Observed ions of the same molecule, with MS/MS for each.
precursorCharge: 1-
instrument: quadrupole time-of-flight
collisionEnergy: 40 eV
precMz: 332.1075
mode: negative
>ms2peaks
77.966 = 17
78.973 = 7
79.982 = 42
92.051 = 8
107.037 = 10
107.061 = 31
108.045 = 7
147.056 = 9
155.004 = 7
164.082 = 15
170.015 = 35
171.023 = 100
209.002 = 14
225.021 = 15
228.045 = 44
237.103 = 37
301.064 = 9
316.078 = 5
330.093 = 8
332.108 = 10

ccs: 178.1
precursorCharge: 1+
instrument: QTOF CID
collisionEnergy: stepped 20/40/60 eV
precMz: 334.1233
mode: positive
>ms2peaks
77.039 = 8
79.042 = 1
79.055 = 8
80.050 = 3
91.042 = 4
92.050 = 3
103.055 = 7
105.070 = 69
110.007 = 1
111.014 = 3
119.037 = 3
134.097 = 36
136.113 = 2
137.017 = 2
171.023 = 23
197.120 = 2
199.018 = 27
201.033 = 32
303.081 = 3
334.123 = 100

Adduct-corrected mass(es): 333.1148 from 332.1075 as [M-H]-, 333.1160 from 334.1233 as [M+H]+.
1. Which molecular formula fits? C16H19N3O3S
2. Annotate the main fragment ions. from the [M-H]- precursor, 237.103 C15H13N2O-; 171.023 C6H7N2O2S-; 170.015 C6H6N2O2S-; 79.982 H2NO2S-; 77.966 NO2S-
3. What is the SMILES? Cc1ccc(CN(C)C(=O)c2cc(S(N)(=O)=O)cnc2C)cc1
